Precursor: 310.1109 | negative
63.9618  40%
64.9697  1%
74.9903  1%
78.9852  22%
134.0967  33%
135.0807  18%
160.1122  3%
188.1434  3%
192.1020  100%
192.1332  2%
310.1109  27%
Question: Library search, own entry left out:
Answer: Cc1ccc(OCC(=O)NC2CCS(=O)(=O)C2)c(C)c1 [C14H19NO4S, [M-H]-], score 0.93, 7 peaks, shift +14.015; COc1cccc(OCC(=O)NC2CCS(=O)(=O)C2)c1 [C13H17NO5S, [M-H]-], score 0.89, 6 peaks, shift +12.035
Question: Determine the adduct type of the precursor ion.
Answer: [M-H]-
Question: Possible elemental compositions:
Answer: C10H19ClF5N3 (-1.9 ppm), C15H21NO4S (-3.1 ppm), C13H15F2N5O2 (-3.9 ppm), C11H14F5N5 (+4.0 ppm); 17 CHNOPSFCl formulas within 5 ppm
Question: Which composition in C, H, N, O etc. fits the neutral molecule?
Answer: C15H21NO4S
Question: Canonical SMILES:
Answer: C1(NC(=O)COc2ccc(C(C)C)cc2)CCS(=O)(=O)C1
Question: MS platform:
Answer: Orbitrap ID-X
Question: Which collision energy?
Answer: NCE 20/30/60 merged
